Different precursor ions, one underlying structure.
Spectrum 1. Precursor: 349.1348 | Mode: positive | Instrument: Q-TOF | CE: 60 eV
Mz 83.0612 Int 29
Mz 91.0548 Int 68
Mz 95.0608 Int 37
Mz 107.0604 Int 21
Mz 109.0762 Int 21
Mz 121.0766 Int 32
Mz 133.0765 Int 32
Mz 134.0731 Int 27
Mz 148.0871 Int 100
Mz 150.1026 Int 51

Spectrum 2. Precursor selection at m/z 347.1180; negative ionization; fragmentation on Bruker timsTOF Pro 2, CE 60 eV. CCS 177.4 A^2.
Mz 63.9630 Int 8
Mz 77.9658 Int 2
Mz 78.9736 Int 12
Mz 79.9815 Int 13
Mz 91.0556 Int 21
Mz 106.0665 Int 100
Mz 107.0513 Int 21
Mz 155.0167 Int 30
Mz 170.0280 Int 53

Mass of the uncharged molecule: 348.1275 from 349.1348 as [M+H]+; 348.1253 from 347.1180 as [M-H]-.
1. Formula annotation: C16H20N4O3S
2. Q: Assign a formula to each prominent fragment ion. from the [M-H]- precursor, 170.0280 C7H8NO2S-, 155.0167 C7H7O2S-, 106.0665 C7H8N-, 91.0556 C7H7-, 79.9815 H2NO2S-
3. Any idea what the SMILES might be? O=S(=O)(NC1CCC(=O)NC1c1ccnn1C)c1cccc(C)c1
4. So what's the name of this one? 3-methyl-N-[(2R,3R)-2-(1-methyl-1H-pyrazol-5-yl)-6-oxopiperidin-3-yl]benzene-1-sulfonamide
